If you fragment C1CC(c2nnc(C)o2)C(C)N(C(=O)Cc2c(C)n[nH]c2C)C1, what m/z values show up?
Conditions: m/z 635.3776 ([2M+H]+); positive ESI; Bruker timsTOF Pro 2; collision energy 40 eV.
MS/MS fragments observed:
109.0763 4
139.0880 3
165.1030 2
182.1295 34
300.1821 3
318.1933 100
